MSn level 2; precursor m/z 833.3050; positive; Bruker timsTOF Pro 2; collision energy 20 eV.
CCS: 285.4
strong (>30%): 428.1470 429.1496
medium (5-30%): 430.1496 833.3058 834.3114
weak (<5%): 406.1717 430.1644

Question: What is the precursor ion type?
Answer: [2M+Na]+
Question: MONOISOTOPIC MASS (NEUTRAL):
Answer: 405.1576
Question: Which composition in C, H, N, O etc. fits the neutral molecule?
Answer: C24H23NO5
